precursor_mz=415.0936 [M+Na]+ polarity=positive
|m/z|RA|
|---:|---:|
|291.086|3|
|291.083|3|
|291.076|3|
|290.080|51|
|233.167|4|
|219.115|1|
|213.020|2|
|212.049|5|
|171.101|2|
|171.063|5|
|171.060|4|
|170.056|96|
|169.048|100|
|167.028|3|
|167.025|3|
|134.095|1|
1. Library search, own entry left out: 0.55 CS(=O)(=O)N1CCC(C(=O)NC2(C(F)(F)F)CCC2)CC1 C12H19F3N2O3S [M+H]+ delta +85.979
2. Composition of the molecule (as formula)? C21H17ClN4O2
3. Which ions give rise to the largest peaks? 170.056 C9H9NNaO+, 169.048 C7H6N4Na+
4. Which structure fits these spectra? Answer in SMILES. O=C(NCc1nnc2ccccn12)c1ccccc1OCc1ccc(Cl)cc1
5. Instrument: Bruker timsTOF Pro 2
6. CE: 40 eV
7. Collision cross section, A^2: 192.2
